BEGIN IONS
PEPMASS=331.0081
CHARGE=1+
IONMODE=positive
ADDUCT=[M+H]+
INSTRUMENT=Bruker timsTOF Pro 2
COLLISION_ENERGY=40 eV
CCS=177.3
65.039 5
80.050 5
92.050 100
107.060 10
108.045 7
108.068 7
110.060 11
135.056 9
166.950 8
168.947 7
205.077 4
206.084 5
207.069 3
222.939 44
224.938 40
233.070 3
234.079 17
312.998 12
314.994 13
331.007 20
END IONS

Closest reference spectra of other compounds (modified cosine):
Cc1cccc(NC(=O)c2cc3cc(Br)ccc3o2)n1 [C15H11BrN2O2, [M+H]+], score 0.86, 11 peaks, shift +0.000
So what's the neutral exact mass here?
330.0004
Provide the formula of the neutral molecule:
C15H11BrN2O2
What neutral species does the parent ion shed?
H2O (water) to 312.998
Index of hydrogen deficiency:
11
Translate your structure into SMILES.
O=C(NCc1cccnc1)c1cc2cc(Br)ccc2o1
